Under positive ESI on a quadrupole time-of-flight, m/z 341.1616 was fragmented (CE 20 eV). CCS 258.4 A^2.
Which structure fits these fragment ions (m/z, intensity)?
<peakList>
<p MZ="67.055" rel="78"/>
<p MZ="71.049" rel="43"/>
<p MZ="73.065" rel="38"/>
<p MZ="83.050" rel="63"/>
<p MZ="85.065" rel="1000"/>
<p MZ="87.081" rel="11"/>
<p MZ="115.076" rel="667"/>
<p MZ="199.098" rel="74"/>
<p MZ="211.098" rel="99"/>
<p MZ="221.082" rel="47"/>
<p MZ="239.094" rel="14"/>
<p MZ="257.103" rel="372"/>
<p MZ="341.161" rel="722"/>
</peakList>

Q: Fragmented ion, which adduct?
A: [M+H]+
Q: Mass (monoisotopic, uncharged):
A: 340.1535
Q: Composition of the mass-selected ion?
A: C18H21N4O3+
Q: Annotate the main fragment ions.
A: 257.103 C13H13N4O2+; 221.082 C13H9N4+; 211.098 C12H11N4+; 199.098 C11H11N4+; 115.076 C6H11O2+; 85.065 C5H9O+; 83.050 C5H7O+; 67.055 C5H7+
Q: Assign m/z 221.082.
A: C13H9N4+
Q: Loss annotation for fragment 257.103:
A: C5H8O
Q: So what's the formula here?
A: C18H20N4O3
Q: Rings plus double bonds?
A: 11
Q: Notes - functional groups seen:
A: amide, nitrile, benzene ring, pyrazole
Q: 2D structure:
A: C(=O)(COCC1CCCO1)Nc1c(C)c(C#N)nn1-c1ccccc1
